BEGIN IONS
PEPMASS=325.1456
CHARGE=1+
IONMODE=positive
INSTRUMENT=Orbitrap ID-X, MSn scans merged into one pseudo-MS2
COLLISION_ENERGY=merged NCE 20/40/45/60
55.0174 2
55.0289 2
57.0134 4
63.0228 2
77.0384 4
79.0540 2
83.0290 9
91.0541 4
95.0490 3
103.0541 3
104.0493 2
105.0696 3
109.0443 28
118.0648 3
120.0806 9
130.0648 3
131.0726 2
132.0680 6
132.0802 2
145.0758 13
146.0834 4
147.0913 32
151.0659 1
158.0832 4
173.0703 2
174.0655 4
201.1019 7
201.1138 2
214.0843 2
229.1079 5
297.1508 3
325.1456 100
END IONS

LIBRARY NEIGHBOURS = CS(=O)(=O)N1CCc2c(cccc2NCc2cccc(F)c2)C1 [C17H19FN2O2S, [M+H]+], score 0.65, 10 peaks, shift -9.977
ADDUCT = [M+H]+
FORMULA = C18H17FN4O
FRAGMENTS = 297.1508 C17H18FN4+, 229.1079 C12H13N4O+, 120.0806 C8H10N+, 118.0648 C8H8N+, 109.0443 C7H6F+, 103.0541 C8H7+, 91.0541 C7H7+, 77.0384 C6H5+
DIAGNOSTIC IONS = 109.0443 = fluorobenzyl, 91.0541 = benzyl/tropylium, 77.0384 = phenyl
SMILES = Cc1cccc(Nc2nc(=O)c(Cc3ccc(F)cc3)n[nH]2)c1C
